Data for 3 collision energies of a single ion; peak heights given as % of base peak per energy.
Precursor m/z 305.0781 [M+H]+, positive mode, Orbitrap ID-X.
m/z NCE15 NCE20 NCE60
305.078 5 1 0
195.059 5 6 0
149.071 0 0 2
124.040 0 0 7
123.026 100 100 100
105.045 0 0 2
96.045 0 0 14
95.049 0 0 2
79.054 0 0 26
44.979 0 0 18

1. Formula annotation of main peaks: 123.026 C7H7S+, 96.045 C5H6NO+, 44.979 CHS+
2. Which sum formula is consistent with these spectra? C15H16N2OS2
3. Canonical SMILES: O=C(c1ccccn1)N1CCSC(c2cccs2)CC1
